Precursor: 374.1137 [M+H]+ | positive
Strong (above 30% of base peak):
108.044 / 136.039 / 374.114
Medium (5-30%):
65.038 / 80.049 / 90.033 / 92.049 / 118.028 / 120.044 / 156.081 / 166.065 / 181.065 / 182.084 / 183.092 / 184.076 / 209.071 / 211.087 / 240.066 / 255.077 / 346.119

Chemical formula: C21H15N3O4
Assigned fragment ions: 346.119 C20H16N3O3+, 65.038 C5H5+
What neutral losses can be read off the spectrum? CO (carbon monoxide) to 346.119
Compound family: Triazoles
Structural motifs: carboxylic acid; phenol; benzene ring
Structure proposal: O=C(O)c1ccc(-n2nc(-c3ccccc3O)nc2-c2ccccc2O)cc1
Common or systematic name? Deferasirox
Which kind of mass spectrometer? Orbitrap ID-X
Which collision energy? stepped or merged NCE 20/60
